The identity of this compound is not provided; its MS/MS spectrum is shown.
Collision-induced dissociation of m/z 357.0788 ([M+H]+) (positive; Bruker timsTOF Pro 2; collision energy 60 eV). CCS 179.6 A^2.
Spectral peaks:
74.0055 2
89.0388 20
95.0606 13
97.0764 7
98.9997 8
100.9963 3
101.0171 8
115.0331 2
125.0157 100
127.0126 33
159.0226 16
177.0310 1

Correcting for [M+H]+, the parent compound comes out at 357.0788 - 1.0073 = 356.0715 Da.
145 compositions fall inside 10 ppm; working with C14H17ClN4O3S (+1.5 ppm; RDBE 8).
Observed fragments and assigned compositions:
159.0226 C5H7N2O2S+, loss of C9H11ClN2O
125.0157 C7H6Cl+, loss of C7H12N4O3S; chlorobenzyl
101.0171 C3H5N2S+, loss of C11H13ClN2O3
97.0764 C5H9N2+, loss of C9H9ClN2O3S
95.0606 C5H7N2+, loss of C9H11ClN2O3S
89.0388 C7H5+, loss of C7H13ClN4O3S
Structure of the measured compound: N-[(4-chlorophenyl)methyl]-2-(1,2-dimethyl-1H-imidazole-4-sulfonamido)acetamide, C14H17ClN4O3S, Cc1nc(S(=O)(=O)NCC(=O)NCc2ccc(Cl)cc2)cn1C.
